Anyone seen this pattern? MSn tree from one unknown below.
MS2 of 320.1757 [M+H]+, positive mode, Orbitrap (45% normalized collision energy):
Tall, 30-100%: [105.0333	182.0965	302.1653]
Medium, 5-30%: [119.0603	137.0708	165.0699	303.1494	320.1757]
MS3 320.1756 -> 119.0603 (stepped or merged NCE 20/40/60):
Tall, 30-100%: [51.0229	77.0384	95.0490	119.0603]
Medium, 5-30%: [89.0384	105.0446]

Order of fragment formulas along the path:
C20H22N3O+ -(C13H15NO)-> C7H7N2+
formula	C20H21N3O
smiles	O=C(NNC1=NC2(CCCC2)Cc2ccccc21)c1ccccc1
